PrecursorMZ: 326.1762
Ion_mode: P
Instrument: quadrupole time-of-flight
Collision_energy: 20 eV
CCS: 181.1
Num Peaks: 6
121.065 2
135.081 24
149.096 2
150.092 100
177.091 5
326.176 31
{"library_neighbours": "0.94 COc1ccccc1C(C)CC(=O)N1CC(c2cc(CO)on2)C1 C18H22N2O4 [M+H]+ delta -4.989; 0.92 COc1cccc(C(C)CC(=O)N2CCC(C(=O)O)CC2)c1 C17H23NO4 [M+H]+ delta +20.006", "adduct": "[M+H]+", "neutral_mass": "325.1678", "formula": "C20H23NO3", "fragments": "177.091 C11H13O2+; 150.092 C9H12NO+; 135.081 C9H11O+", "smiles": "COc1cccc(C(C)CC(=O)N2CCc3ccc(O)cc3C2)c1"}
